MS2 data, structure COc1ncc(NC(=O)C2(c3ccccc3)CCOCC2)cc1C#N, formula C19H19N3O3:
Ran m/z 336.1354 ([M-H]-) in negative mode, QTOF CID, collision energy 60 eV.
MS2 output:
high [>30%]	160.015
mid [5-30%]	132.020, 77.015
low [<5%]	133.028, 131.012, 105.010
